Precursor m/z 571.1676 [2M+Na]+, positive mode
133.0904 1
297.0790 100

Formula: C13H14N4OS
Fragments: 297.0790 C13H14N4NaOS+
Instrument: Bruker timsTOF Pro 2
Collision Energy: 20 eV
Ccs: 222.9
